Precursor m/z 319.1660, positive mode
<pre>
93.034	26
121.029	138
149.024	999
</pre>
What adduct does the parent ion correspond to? [M+H]+
What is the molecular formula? C17H22N2O4
Precursor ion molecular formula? C17H23N2O4+
Top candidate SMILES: CC1C(N2CCOCC2)CCN1C(=O)c1cccc2c1OCO2
Instrument: Bruker timsTOF Pro 2
CE: 60 eV
Collision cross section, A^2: 171.3
